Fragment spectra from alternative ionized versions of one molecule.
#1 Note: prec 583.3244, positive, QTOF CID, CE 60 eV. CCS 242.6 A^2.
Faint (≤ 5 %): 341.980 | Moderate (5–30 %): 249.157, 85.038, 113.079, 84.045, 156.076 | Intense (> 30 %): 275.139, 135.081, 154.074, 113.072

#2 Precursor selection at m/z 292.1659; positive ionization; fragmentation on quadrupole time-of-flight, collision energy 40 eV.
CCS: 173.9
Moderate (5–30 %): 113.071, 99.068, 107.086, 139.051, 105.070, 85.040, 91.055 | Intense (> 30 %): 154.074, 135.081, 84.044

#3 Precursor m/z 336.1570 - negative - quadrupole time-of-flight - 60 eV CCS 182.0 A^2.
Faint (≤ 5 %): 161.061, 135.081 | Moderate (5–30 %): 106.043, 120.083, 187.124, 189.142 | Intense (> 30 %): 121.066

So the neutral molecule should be 291.1586 from 583.3244 as [2M+H]+, 291.1586 from 292.1659 as [M+H]+, 291.1588 from 336.1570 as [M+HCOO]-.
- Provide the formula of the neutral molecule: C15H21N3O3
- Which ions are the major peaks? from the [M+H]+ precursor, 154.074 C7H10N2O2+, 135.081 C9H11O+, 113.071 C5H9N2O+, 99.068 C5H9NO+, 84.044 C4H6NO+
- Structure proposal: c1cc(CC)ccc1OCC(=O)NC1CCN(C(N)=O)C1
- Known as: 3-[2-(4-ethylphenoxy)acetamido]pyrrolidine-1-carboxamide
